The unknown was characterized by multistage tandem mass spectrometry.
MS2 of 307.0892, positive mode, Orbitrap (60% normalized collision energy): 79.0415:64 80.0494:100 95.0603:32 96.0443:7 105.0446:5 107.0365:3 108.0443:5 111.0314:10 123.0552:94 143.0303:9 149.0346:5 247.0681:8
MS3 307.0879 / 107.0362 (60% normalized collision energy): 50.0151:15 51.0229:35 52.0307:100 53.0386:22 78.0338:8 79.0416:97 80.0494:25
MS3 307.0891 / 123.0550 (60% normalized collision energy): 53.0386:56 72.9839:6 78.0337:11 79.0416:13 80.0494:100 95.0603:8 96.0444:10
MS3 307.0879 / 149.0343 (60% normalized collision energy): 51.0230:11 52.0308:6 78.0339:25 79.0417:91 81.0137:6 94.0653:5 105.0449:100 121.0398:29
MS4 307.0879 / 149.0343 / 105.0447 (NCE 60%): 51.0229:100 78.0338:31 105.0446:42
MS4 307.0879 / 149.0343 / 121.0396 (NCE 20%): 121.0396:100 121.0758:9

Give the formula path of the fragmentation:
C15H13F2N2O3+, minus C9H8F2NO2 gives C6H5NO+
C15H13F2N2O3+, minus C9H6F2O2 gives C6H7N2O+
ADDUCT	[M+H]+
FORMULA	C15H12F2N2O3
SMILES	O=C(O)CC(NC(=O)c1ccncc1)c1ccc(F)cc1F
